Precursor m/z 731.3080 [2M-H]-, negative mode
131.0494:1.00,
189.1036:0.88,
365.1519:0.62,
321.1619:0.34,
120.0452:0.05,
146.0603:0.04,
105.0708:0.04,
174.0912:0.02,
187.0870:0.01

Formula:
C21H22N2O4
Annotated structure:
c1(C(=O)N2CCN(C(=O)Cc3ccccc3C)CC2)ccc(C(=O)O)cc1
Name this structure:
4-{4-[2-(2-methylphenyl)acetyl]piperazine-1-carbonyl}benzoic acid
Instrument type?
Bruker timsTOF Pro 2
Energy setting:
60 eV
CCS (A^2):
266.1
